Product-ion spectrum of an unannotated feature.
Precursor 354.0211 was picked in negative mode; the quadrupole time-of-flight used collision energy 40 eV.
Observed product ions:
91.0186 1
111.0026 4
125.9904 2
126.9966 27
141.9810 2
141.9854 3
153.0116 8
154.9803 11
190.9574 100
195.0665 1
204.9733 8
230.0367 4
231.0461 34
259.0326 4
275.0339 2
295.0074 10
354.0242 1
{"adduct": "[M-H]-", "formula": "C15H14ClNO5S", "smiles": "COc1cc(S(=O)(=O)Nc2ccc(CC(=O)O)cc2)ccc1Cl"}
